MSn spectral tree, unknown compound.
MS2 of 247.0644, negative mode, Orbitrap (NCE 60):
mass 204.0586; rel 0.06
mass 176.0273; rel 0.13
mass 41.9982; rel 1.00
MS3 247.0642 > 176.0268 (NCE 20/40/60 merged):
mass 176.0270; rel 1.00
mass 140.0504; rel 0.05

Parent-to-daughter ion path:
C13H12ClN2O- -(C3H5NO)-> C10H7ClN-
Question: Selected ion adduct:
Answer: [M-H]-
Question: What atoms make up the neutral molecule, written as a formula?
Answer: C13H13ClN2O
Question: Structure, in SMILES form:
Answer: NC(=O)C1CCCc2c1[nH]c1ccc(Cl)cc21
